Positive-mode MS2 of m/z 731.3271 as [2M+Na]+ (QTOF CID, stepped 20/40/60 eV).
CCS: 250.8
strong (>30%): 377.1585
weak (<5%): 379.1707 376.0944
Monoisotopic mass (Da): 354.1692
Write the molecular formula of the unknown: C19H22N4O3
How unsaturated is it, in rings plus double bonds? 11
